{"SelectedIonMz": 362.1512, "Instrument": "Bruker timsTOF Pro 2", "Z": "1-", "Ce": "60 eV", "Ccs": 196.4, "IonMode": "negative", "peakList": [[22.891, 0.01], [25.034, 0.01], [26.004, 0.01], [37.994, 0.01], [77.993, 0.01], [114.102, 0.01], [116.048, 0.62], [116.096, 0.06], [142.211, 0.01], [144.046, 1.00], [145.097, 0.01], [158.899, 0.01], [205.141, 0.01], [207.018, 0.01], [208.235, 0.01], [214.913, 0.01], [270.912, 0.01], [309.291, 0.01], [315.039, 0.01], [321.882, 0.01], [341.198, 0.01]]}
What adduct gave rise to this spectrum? [M-H]-
Assigned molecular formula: C21H21N3O3
Structure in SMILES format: CC(NC(=O)C1CC(=O)Nc2ccccc21)c1ccc2c(c1)CCC(=O)N2
Identity: 2-oxo-N-[1-(2-oxo-1,2,3,4-tetrahydroquinolin-6-yl)ethyl]-1,2,3,4-tetrahydroquinoline-4-carboxamide
